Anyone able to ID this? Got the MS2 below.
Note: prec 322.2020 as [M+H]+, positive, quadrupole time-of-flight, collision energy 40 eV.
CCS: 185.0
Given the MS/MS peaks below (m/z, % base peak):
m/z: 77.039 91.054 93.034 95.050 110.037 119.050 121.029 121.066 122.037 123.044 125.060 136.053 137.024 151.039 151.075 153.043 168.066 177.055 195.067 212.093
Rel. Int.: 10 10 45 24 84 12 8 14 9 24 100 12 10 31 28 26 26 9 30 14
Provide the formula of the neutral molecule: C18H27NO4. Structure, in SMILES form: COc1ccc(C(=O)NC2CCCCCCC2)cc1OCCO.
